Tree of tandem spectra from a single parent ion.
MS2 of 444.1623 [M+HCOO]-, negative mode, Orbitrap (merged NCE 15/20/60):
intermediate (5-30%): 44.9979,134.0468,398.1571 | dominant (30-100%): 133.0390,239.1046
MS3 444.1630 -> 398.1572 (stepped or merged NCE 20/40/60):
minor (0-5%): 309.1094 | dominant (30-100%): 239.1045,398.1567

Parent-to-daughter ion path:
C19H22N7O6- -(CH2O2)-> C18H20N7O4-
{"formula": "C18H21N7O4", "class": "Nucleosides, nucleotides, and analogues / Purine nucleosides", "smiles": "CNC(=O)C1OC(n2cnc3c(NCc4ccc(N)cc4)ncnc32)C(O)C1O", "name": "Ab-meca"}
